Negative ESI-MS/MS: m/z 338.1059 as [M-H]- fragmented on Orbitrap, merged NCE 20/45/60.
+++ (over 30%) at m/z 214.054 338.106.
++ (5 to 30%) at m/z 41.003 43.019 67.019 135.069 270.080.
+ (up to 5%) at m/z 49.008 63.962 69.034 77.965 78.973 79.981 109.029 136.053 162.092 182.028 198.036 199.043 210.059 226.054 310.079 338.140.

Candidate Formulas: C17H22FNOS2 (+1.5 ppm), C14H23F2NO2S2 (-1.9 ppm), C16H21NO5S (-2.6 ppm); 32 CHNOPSFCl formulas within 5 ppm
Formula: C16H21NO5S
Smiles: c1c(C)c(C)cc(OC)c1S(=O)(=O)NCCC(O)c1ccco1
